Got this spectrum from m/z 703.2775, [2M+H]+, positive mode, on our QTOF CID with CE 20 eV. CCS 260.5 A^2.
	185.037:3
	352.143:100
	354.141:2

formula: C17H22ClN3O3
smiles: COc1cc(CNc2nnc(CC3CCCC3)o2)cc(Cl)c1OC
